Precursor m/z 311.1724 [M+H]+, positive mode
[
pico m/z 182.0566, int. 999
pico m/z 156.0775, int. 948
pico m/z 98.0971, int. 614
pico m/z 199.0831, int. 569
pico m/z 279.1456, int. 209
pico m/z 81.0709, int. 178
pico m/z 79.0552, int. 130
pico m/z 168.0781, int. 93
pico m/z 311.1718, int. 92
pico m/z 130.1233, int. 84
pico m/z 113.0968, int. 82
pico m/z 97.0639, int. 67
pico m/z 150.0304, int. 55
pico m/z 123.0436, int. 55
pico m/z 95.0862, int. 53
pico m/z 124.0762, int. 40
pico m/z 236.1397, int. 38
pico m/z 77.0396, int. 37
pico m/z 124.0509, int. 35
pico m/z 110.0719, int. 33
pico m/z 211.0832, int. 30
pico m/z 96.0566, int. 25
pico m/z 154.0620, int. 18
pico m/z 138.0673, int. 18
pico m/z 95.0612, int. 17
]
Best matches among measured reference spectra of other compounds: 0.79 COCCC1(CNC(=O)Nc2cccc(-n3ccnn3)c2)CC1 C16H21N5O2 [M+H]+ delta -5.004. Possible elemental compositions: C14H22N4O4 (+3.3 ppm), C9H23ClN8O2 (+6.0 ppm), C13H26O8 (+7.6 ppm); 24 CHNOPSFCl formulas within 10 ppm. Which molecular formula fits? C14H22N4O4. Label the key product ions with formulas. 279.1456 C13H19N4O3+; 199.0831 C7H11N4O3+; 182.0566 C7H8N3O3+; 156.0775 C6H10N3O2+; 98.0971 C6H12N+. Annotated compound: methyl 3-[({[1-(2-methoxyethyl)cyclopropyl]methyl}carbamoyl)amino]-1-methyl-1H-pyrazole-5-carboxylate. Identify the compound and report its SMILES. COCCC1(CNC(=O)Nc2cc(C(=O)OC)n(C)n2)CC1. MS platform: Bruker timsTOF Pro 2. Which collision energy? stepped 20/40/60 eV. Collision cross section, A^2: 174.2.
